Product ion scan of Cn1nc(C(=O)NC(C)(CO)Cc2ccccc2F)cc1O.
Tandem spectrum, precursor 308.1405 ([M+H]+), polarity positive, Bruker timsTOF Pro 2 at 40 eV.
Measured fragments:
109.046:9 125.036:100
